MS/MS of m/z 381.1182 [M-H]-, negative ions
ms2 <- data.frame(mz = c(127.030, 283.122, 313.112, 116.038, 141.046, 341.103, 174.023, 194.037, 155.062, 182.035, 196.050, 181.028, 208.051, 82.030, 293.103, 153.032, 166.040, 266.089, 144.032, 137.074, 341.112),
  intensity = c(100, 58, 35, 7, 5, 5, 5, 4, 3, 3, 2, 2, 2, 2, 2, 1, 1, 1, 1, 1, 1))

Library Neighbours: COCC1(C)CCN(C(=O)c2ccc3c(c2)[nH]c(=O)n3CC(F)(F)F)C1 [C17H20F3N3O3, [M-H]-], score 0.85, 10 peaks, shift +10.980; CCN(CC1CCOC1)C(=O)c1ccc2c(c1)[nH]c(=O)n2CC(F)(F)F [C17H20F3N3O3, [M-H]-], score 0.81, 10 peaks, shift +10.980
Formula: C17H17F3N4O3
Fragments: 341.103 C17H14FN4O3-, 127.030 C8H3N2-, 116.038 C7H4N2-
Smiles: O=C(c1ccc2c(c1)[nH]c(=O)n2CC(F)(F)F)N1CCN2C(=O)CCC2C1
Instrument: Bruker timsTOF Pro 2
Collision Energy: 60 eV
Ccs: 190.0
